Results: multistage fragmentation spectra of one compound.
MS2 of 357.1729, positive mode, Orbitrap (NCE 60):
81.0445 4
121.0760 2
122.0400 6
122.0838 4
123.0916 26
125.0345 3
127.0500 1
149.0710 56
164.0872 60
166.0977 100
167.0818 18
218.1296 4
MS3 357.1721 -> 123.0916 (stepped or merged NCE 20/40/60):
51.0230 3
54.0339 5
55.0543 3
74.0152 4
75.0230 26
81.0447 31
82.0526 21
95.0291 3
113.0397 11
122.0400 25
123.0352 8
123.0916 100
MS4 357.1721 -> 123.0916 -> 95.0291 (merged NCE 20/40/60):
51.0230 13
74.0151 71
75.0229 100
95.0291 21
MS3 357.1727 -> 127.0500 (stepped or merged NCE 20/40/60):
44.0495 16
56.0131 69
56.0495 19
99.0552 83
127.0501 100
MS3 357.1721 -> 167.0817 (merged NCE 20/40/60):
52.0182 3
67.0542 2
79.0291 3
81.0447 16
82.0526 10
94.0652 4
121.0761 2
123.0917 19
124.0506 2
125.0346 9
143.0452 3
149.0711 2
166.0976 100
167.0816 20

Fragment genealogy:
C19H22FN4O2+ -(C12H11FN2O2)-> C7H11N2+
1. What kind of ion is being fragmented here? [M+H]+
2. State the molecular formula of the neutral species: C19H21FN4O2
3. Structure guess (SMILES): O=C(NC1CCCN(c2ccccc2F)C1=O)c1cnc2n1CCCC2
